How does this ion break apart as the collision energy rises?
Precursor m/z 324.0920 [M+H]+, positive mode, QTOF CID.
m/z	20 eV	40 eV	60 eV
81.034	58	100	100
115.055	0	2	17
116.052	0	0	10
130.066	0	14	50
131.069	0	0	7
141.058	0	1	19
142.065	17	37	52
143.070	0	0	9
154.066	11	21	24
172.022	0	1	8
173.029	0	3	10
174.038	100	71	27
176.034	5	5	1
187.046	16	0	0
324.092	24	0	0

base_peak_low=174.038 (C10H8NS+); base_peak_high=81.034 (C5H5O+)
Molecular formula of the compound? C16H13N5OS. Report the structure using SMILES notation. c1coc(Cn2nnnc2SCc2cccc3cccnc23)c1.
